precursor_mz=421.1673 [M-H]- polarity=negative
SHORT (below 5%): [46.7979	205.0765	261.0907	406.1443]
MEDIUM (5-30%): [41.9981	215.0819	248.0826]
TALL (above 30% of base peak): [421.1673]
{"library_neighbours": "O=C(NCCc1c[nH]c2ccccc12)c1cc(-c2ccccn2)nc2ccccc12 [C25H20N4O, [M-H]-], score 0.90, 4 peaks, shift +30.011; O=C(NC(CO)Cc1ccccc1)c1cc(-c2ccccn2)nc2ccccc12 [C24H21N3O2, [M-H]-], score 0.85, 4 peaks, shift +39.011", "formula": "C26H22N4O2", "precursor_ion": "C26H21N4O2-", "class": "Quinolines and derivatives", "name": "N-[2-(5-METHOXY-1H-INDOL-3-YL)ETHYL]-2-(PYRIDIN-2-YL)QUINOLINE-4-CARBOXAMIDE", "smiles": "COc1ccc2[nH]cc(CCNC(=O)c3cc(-c4ccccn4)nc4ccccc34)c2c1", "instrument": "Orbitrap ID-X", "collision_energy": "NCE 20"}
